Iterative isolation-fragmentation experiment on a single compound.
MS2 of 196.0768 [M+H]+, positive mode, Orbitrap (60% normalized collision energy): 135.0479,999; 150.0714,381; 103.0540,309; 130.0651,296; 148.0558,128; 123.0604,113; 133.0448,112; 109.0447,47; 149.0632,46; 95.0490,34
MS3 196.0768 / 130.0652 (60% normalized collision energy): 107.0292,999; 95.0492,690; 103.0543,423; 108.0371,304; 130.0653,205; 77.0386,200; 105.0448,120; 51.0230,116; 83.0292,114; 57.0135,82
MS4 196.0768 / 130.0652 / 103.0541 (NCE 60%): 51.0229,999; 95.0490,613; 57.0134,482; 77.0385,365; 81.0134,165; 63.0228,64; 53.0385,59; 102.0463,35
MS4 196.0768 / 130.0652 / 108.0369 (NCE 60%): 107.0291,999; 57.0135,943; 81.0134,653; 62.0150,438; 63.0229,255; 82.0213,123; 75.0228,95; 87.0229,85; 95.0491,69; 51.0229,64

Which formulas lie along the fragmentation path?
C10H11FNO2+, minus CH3FO2 gives C9H8N+, minus CHN gives C8H7+
- Which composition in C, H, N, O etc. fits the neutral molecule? C10H10FNO2
- Translate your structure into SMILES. O=C(O)C1CNc2ccc(F)cc2C1
